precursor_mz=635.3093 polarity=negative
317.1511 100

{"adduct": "[2M-H]-", "formula": "C17H22N2O4", "instrument": "Bruker timsTOF Pro 2", "collision_energy": "20 eV", "ccs": "244.8"}
